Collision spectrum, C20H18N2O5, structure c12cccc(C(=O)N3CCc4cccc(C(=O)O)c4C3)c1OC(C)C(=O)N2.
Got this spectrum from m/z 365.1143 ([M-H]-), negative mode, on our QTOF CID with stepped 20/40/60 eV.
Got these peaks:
103.0554 = 2 | 108.0457 = 3 | 116.0510 = 3 | 118.0297 = 2 | 134.0250 = 5 | 144.0451 = 4 | 160.0406 = 84 | 162.0565 = 3 | 205.0616 = 2 | 249.1030 = 10 | 267.1143 = 2 | 293.1293 = 5 | 303.1130 = 6 | 306.1005 = 6 | 321.1238 = 39 | 365.1137 = 100
